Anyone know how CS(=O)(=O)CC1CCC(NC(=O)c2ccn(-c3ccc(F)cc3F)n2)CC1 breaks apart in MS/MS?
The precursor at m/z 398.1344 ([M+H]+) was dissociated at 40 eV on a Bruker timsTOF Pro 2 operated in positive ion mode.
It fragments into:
{{95.0860, 164} "C7H11+", {207.0373, 999} "C10H5F2N2O+"}
CCS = 201.9
